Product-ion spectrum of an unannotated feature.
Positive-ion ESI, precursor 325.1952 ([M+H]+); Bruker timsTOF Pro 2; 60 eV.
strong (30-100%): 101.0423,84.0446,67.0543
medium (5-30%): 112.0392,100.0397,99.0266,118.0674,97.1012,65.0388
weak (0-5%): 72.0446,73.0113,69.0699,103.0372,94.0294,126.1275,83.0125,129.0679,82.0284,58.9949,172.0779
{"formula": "C17H28N2O2S", "smiles": "N(C(=O)C1CC(=O)N(C2CCCCCC2)C1)C1CCSCC1"}
